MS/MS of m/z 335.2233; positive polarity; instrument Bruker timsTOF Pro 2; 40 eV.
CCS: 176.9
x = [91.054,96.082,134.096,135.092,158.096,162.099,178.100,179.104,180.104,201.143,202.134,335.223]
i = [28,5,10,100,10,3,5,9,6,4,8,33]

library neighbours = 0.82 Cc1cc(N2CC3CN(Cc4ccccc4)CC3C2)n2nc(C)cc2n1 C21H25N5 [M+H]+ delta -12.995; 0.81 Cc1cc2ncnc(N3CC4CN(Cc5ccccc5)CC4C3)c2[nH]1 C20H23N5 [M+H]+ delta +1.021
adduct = [M+H]+
formula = C21H26N4
smiles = c1ccc(CN2CC3CN(c4ncnc5c4CCCC5)CC3C2)cc1
name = 4-[(3aR,6aS)-5-benzyl-octahydropyrrolo[3,4-c]pyrrol-2-yl]-5,6,7,8-tetrahydroquinazoline
